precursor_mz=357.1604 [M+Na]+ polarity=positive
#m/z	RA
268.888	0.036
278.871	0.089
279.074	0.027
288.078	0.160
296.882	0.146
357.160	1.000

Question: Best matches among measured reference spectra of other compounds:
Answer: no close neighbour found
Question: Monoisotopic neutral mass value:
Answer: 334.1715
Question: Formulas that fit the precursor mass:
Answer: C8H24F2N8O2S (+0.2 ppm), C18H26N2O2S (-1.0 ppm), C26H22 (-2.9 ppm), C13H26F4N2OS (+2.9 ppm), C10H25ClF2N6O2 (+4.9 ppm); 18 CHNOPSFCl formulas within 5 ppm
Question: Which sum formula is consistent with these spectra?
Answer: C18H26N2O2S
Question: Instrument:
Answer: Orbitrap ID-X
Question: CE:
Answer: NCE 20%
